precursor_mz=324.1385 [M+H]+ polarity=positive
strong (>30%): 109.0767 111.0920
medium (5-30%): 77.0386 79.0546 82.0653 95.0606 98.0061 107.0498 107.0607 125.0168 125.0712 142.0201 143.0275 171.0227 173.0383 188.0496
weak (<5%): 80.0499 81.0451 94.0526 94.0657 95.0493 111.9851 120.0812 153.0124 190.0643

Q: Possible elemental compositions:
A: C15H21N3O3S (+2.7 ppm), C20H18FNO2 (-2.9 ppm), C7H17F4N7O3 (-5.2 ppm), C12H17N7O4 (-9.2 ppm); 42 CHNOPSFCl formulas within 10 ppm
Q: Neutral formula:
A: C15H21N3O3S
Q: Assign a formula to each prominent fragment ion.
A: 143.0275 C5H7N2OS+; 142.0201 C5H6N2OS+; 125.0168 C5H5N2S+; 111.0920 C6H11N2+; 109.0767 C6H9N2+; 107.0498 C7H7O+; 95.0606 C5H7N2+; 77.0386 C6H5+
Q: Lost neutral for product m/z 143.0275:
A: C10H15NO2
Q: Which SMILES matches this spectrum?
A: Cc1nn(C)c(C)c1S(=O)(=O)NC(C)COc1ccccc1
Q: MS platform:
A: Bruker timsTOF Pro 2
Q: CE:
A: 60 eV
Q: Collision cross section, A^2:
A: 166.6
